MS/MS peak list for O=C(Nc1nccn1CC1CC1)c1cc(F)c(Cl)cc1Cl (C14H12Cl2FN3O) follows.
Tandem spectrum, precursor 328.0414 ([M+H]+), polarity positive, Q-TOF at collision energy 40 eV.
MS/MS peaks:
85.040 5
107.061 20 C6H7N2+
119.061 4
121.076 3 C7H9N2+
138.103 4
162.952 8 C6H2Cl2F+
190.947 100 C7H2Cl2FO+
255.984 45 C10H5Cl2FN3+
273.995 17 C10H7Cl2FN3O+
274.055 4 C14H10ClFN3+
Ion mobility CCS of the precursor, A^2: 168.6
